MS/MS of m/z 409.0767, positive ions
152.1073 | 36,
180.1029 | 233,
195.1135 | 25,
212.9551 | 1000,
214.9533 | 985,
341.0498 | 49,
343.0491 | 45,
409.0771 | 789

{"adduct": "[M+H]+", "formula": "C18H21BrN2O4", "fragments": "341.0498 C14H18BrN2O3+; 212.9551 C8H6BrO2+; 180.1029 C10H14NO2+; 152.1073 C9H14NO+", "smiles": "O=C(NCc1cc(Br)c2c(c1)OCO2)C1CCCN(C(=O)C2CC2)C1", "instrument": "Bruker timsTOF Pro 2", "collision_energy": "20 eV", "ccs": "185.4"}
